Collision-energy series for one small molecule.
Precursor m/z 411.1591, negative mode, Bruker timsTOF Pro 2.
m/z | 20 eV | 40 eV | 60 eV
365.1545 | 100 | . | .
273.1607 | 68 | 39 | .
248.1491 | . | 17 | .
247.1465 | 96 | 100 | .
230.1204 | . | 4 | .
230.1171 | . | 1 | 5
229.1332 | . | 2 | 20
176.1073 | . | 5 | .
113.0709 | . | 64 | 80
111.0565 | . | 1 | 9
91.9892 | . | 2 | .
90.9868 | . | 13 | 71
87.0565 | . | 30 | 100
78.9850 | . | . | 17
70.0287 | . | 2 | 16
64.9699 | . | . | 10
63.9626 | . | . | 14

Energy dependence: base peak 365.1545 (C18H25N2O4S-) at low CE -> 87.0565 (C3H7N2O-) at high CE.
Question: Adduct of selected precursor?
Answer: [M+HCOO]-
Question: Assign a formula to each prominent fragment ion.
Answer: 365.1545 C18H25N2O4S-; 273.1607 C16H21N2O2-; 247.1465 C14H19N2O2-; 229.1332 C14H17N2O-; 113.0709 C5H9N2O-; 90.9868 C2H3O2S-; 87.0565 C3H7N2O-; 78.9850 CH3O2S-
Question: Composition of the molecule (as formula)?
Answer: C18H26N2O4S
Question: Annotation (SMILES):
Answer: Cc1ccc(CCC(=O)NC(C)C(=O)N2CCS(=O)(=O)CC2)c(C)c1
